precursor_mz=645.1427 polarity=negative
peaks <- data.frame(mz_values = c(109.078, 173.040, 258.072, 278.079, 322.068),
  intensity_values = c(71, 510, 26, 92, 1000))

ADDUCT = [2M-H]-
FORMULA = C11H15F2N3O4S
FRAGMENTS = 109.078 C6H9N2-
GROUPS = carboxylic acid, sulfonamide, pyrrolidine, imidazole
SMILES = CC(C)c1nc(S(=O)(=O)N2CC(F)(F)CC2C(=O)O)c[nH]1
INSTRUMENT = Bruker timsTOF Pro 2
COLLISION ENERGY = 40 eV
CCS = 236.9
